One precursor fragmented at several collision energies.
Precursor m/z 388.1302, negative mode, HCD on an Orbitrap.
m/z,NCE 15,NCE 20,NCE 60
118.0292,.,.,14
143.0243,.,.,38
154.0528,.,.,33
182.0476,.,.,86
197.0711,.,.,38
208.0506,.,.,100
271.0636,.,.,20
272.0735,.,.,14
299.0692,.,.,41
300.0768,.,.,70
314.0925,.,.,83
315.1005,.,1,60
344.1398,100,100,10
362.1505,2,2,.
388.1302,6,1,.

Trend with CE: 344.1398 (C21H18N3O2-) dominant early, 208.0506 (C12H6N3O-) dominant late.
{"adduct": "[M-H]-", "fragments": "344.1398 C21H18N3O2-; 314.0925 C19H12N3O2-; 300.0768 C18H10N3O2-; 208.0506 C12H6N3O-", "formula": "C22H19N3O4", "smiles": "CCOc1ccc(-c2[nH]nc3nc(-c4cccc(OC)c4)cc(C(=O)O)c23)cc1"}
